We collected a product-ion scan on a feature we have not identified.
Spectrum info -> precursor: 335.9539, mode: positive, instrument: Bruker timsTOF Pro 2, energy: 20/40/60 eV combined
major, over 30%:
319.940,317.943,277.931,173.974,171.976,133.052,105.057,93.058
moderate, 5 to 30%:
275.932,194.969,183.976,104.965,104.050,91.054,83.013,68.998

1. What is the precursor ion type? [M+H]+
2. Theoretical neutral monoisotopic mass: 334.9463
3. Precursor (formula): C10H11BrNO5S+
4. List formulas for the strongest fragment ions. 317.943 C10H9BrNO4S+; 171.976 C6H7BrN+; 133.052 C8H7NO+; 105.057 C7H7N+; 93.058 C6H7N+
5. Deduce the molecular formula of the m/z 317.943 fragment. C10H9BrNO4S+
6. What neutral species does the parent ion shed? H2O (water) to 317.943
7. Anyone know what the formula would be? C10H10BrNO5S
8. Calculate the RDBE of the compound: 6
9. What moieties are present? carboxylic acid, amide, benzene ring, aryl bromide
10. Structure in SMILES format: O=C(O)CS(=O)(=O)CC(=O)Nc1ccc(Br)cc1
